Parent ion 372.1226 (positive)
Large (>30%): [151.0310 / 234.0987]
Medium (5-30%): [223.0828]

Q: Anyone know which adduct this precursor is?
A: [M+H]+
Q: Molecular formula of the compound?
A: C18H18ClN5O2
Q: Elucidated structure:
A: n1nc(C(=O)N2CCC2c2ccc(Cl)cc2)c(C)n1Cc1cc(C)no1
Q: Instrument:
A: Orbitrap ID-X
Q: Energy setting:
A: 20% (normalized)
